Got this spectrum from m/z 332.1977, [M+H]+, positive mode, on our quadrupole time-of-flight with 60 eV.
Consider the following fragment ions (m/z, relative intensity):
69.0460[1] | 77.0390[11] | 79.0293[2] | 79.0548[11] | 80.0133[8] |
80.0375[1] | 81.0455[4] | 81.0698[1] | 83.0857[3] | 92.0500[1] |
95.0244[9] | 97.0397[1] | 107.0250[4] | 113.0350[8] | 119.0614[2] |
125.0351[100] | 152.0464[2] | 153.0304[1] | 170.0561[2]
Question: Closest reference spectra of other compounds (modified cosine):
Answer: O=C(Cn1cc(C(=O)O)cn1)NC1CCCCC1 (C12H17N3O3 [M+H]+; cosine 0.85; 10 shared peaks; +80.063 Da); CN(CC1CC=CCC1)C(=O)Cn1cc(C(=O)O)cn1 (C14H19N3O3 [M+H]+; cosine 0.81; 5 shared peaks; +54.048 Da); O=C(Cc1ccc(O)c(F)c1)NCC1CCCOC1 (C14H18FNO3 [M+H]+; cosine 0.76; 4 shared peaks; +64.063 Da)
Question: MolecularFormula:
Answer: C18H25N3O3
Question: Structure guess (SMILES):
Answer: O=C(Cn1cc(C(=O)OC2(C3CC3)CC2)cn1)NC1CCCCC1
